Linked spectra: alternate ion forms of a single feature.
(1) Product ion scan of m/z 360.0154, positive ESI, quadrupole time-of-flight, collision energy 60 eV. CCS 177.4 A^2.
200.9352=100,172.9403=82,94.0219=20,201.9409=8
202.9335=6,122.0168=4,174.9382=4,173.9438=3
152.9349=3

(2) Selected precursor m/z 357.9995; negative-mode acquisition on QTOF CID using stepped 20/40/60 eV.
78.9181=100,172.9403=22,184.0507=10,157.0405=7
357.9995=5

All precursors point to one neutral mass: 359.0081 from 360.0154 as [M+H]+, 359.0068 from 357.9995 as [M-H]-.
Based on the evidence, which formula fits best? C16H11BrFN3O
Annotate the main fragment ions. from the [M-H]- precursor, 184.0507 C10H6N3O-, 172.9403 C6H3BrF-, 78.9181 Br-
Q: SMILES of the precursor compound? c1cccc(-n2cc(NC(=O)c3c(F)cccc3Br)cn2)c1
Title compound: 2-bromo-6-fluoro-N-(1-phenyl-1H-pyrazol-4-yl)benzamide
